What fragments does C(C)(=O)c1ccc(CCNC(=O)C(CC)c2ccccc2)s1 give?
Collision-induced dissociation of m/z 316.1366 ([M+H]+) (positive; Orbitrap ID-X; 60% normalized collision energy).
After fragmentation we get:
|| idx || Peak m/z || I(rel) || Annotation ||
|| 1 || 153.0368 || 36 || C8H9OS+ ||
|| 2 || 125.0417 || 3 || C7H9S+ ||
|| 3 || 119.0853 || 14 || C9H11+ ||
|| 4 || 111.0260 || 13 || C6H7S+ ||
|| 5 || 91.0539 || 100 || C7H7+ ||
|| 6 || 43.0177 || 51 || C2H3O+ ||
